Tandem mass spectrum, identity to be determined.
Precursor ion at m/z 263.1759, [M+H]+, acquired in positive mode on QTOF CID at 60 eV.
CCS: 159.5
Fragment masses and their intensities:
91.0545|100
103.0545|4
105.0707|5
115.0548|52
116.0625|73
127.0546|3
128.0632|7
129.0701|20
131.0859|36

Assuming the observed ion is [M+H]+, M is 263.1759 - 1.0073 = 262.1686 Da.
Entry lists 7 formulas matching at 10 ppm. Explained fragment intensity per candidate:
C15H22N2O2 +1.9 ppm, 99%
C12H23FN2O3 -2.5 ppm, 2%
C8H19FN8O +7.8 ppm, 64%
Fragment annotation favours C15H22N2O2, with a +1.9 ppm error and RDBE of 6.
The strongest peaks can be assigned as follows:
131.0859 C10H11+, loss of C5H12N2O2
129.0701 C10H9+, loss of C5H14N2O2
116.0625 C9H8+, loss of C6H15N2O2
115.0548 C9H7+, loss of C6H16N2O2
91.0545 C7H7+, loss of C8H16N2O2; benzyl/tropylium
Which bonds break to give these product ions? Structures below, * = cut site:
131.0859 *C1CCc2c(C)cccc21
129.0701 *C1CCc2c(C)cccc21
116.0625 *c1cccc2c1CCC2*
115.0548 *c1cccc2c1CCC2*
Which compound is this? 3-[(2S)-1-hydroxybutan-2-yl]-1-(4-methyl-2,3-dihydro-1H-inden-1-yl)urea, C15H22N2O2, SMILES CCC(CO)NC(=O)NC1CCc2c(C)cccc21.
